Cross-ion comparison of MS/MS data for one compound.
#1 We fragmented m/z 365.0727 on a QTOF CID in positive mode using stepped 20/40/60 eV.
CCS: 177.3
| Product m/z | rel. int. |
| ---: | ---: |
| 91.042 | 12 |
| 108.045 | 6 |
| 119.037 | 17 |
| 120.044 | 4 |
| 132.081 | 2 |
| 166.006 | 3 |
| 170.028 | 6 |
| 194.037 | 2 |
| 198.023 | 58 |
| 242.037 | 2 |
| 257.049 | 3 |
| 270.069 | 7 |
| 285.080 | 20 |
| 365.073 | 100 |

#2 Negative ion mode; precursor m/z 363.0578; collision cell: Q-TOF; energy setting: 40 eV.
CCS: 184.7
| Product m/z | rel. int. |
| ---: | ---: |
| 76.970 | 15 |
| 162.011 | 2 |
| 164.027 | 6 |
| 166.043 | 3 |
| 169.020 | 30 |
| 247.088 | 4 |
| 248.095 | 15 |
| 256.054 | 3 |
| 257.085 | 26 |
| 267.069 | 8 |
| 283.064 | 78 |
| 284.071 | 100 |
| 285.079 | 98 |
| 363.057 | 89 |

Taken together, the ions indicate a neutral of 364.0654 from 365.0727 as [M+H]+; 364.0651 from 363.0578 as [M-H]-.
Formula: C17H17ClN2O3S
Fragments: from the [M-H]- precursor, 285.079 C16H14ClN2O-, 283.064 C16H12ClN2O-, 257.085 C15H14ClN2-, 248.095 C16H12N2O-, 76.970 CHO2S-
Smiles: C1Cc2cc(Cl)ccc2N(C(=O)c2cccc(NS(C)(=O)=O)c2)C1
